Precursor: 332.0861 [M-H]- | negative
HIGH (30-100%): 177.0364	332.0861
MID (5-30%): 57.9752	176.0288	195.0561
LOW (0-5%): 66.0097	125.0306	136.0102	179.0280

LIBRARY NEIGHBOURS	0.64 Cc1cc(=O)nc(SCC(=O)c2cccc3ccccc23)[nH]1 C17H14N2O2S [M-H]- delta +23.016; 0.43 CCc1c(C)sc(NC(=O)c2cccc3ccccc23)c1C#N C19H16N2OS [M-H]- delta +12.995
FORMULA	C19H15N3OS
FRAGMENTS	177.0364 C8H7N3S-; 176.0288 C8H6N3S-
GROUPS	amide; benzene ring; pyridine; thiazole
SMILES	Cc1cc(C)c2sc(NC(=O)c3ccc4ccccc4c3)nc2n1
INSTRUMENT	Orbitrap ID-X, MSn scans merged into one pseudo-MS2
COLLISION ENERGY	merged NCE 20/40/60
